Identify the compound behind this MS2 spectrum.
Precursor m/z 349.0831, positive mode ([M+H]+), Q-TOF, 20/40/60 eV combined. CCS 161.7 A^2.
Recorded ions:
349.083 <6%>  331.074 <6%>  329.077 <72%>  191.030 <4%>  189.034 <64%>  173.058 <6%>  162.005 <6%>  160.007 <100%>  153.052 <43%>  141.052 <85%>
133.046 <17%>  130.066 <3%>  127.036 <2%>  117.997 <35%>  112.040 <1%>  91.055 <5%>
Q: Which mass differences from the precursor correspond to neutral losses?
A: H2O (water) to 331.074, FH (hydrogen fluoride) to 329.077
Q: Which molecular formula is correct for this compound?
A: C14H15F3N2O3S
Q: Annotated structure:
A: Cc1noc(C)c1S(=O)(=O)NCCc1ccc(C(F)(F)F)cc1
